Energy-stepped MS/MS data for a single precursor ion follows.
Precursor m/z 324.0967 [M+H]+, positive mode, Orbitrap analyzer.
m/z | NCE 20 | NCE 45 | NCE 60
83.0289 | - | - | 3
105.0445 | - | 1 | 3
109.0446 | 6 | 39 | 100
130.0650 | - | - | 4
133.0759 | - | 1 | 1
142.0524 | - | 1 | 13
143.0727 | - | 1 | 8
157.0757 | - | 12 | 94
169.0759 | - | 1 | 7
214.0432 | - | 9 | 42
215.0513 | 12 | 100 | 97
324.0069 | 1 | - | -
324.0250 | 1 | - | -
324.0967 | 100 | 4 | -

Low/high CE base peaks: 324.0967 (C18H15FN3S+) / 109.0446 (C7H6F+).
fragments: 215.0513 C11H9N3S+, 214.0432 C11H8N3S+, 109.0446 C7H6F+
formula: C18H14FN3S
smiles: Cc1cc2nnc(SCc3ccccc3F)n2c2ccccc12
